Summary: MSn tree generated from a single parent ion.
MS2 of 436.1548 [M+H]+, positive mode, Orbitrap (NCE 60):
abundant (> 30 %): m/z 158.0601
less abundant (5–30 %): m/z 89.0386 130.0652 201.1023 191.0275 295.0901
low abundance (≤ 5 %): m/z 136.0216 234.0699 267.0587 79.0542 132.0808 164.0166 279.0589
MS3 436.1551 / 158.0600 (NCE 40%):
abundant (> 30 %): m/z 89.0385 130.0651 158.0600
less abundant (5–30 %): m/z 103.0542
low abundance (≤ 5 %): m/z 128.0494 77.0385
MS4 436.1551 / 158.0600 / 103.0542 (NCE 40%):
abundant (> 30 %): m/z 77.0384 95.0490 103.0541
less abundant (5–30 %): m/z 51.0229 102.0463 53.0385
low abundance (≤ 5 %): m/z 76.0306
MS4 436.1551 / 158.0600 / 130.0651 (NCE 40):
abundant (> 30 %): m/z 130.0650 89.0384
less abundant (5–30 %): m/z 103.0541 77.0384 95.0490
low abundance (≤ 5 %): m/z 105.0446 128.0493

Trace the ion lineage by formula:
C21H22N7O2S+, minus C11H14N6OS gives C10H8NO+, minus C2HNO gives C8H7+
C21H22N7O2S+, minus C11H14N6OS gives C10H8NO+, minus CO gives C9H8N+
Question: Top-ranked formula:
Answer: C21H21N7O2S
Question: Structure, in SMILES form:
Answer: Cn1c(C(=O)NCCNC(=O)c2c(-n3cnnn3)sc3c2CCC3)cc2ccccc21
